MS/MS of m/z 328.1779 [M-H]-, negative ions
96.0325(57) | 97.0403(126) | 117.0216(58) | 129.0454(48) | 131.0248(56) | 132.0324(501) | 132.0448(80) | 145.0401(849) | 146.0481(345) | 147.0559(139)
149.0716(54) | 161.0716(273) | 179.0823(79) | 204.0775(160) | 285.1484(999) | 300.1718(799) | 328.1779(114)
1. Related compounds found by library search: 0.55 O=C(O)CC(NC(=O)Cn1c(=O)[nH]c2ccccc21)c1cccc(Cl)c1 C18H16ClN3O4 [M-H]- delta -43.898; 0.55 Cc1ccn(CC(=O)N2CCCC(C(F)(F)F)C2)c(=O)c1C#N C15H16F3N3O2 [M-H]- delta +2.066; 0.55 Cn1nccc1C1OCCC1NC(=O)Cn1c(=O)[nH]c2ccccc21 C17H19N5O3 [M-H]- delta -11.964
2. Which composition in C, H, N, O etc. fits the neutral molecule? C17H23N5O2
3. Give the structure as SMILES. c1cc(OC)ncc1-c1cn(CC(=O)NC2CCCCCC2)nn1
4. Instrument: Orbitrap ID-X
5. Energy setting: stepped or merged NCE 15/20/30/60
